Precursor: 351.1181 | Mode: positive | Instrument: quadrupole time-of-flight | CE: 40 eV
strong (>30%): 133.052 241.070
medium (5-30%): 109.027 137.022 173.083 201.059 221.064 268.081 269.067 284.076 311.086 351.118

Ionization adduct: [M+H]+
What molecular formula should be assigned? C15H13F3N6O
Tentative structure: N#Cc1nccc(N2CCC(c3nc(C4CC4)no3)(C(F)(F)F)C2)n1
